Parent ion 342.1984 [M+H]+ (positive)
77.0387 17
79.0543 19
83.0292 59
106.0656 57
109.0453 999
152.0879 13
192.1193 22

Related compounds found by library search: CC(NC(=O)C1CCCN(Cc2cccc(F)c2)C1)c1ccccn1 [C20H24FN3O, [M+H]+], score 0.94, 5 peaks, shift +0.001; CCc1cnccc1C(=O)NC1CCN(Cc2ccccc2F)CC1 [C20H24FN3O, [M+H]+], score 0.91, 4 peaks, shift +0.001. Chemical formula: C20H24FN3O. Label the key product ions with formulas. 109.0453 C7H6F+; 106.0656 C7H8N+. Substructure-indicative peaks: 109.0453 = fluorobenzyl. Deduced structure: Cc1cccc(CNC(=O)C2CCCN(Cc3cccc(F)c3)C2)n1. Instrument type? Bruker timsTOF Pro 2. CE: 60 eV. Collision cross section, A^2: 186.8.
